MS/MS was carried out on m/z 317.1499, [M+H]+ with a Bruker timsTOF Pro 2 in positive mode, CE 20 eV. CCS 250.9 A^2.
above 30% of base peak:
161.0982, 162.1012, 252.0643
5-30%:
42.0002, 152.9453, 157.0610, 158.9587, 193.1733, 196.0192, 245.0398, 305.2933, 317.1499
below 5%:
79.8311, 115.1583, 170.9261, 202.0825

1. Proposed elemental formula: C17H20N2O4
2. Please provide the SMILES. n1oc(C)c(C(=O)NC2CC(C)(C)Oc3ccccc32)c1CO
3. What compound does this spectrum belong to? N-(2,2-dimethyl-3,4-dihydro-2H-1-benzopyran-4-yl)-3-(hydroxymethyl)-5-methyl-1,2-oxazole-4-carboxamide
